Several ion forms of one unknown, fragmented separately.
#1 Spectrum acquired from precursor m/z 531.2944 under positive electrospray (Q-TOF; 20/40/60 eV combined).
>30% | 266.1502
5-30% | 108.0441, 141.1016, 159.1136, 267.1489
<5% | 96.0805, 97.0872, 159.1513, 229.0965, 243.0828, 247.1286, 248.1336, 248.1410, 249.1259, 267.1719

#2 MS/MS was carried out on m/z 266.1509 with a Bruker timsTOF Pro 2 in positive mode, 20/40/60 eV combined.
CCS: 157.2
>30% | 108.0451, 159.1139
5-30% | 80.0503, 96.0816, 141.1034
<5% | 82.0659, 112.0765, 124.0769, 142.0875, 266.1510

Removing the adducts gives 265.1436 from 531.2944 as [2M+H]+; 265.1436 from 266.1509 as [M+H]+.
1. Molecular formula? C13H19N3O3
2. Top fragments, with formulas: from the [2M+H]+ precursor, 266.1502 C13H20N3O3+; 159.1136 C7H15N2O2+; 141.1016 C7H13N2O+; 108.0441 C6H6NO+; 97.0872 C6H11N+
3. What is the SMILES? Cc1[nH]ccc1C(=O)N1CCCC(O)(CC(N)=O)C1
